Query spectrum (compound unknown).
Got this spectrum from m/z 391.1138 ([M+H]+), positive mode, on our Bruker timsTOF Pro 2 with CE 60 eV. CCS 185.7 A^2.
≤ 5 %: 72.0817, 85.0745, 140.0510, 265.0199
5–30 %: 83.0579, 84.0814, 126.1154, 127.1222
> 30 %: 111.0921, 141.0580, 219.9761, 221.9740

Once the [M+H]+ adduct is accounted for, M = 391.1138 - 1.0073 = 390.1065 Da.
Allowing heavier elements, C18H23BrN4O fits at +2.6 ppm (RDBE 9).
MS2 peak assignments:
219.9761 C10H7BrN+, loss of C8H17N3O
141.0580 C10H7N+, loss of C8H17BrN3O
127.1222 C7H15N2+, loss of C11H9BrN2O
126.1154 C7H14N2+, loss of C11H10BrN2O
111.0921 C6H11N2+, loss of C12H13BrN2O
Each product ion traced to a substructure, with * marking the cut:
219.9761 *Cc1cc(Br)cc2cccnc12
141.0580 *Cc1cc(*)cc2cccnc12
127.1222 *N1CCN(C(*)(C)C)CC1
126.1154 *N1CCN(C(*)(C)C)CC1
Identified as 2-{4-[(6-bromoquinolin-8-yl)methyl]piperazin-1-yl}-2-methylpropanamide (C18H23BrN4O); SMILES: CC(C)(C(N)=O)N1CCN(Cc2cc(Br)cc3cccnc23)CC1
